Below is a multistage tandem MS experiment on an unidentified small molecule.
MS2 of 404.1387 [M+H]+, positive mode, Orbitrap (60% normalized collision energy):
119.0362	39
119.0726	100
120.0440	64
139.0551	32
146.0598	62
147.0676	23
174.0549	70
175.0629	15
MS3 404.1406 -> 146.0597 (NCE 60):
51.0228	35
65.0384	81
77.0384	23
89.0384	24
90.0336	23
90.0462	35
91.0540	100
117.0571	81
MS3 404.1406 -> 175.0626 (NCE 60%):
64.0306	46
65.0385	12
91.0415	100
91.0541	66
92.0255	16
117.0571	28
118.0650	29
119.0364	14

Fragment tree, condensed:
C23H19FN3O3+ -(C14H11FN2O2)-> C9H8NO+
Formula: C23H18FN3O3
Smiles: CC(Oc1ccccc1F)C(=O)Nc1ccc(-c2nc(-c3ccccc3)no2)cc1
Name: 2-(2-fluorophenoxy)-N-[4-(3-phenyl-1,2,4-oxadiazol-5-yl)phenyl]propanamide
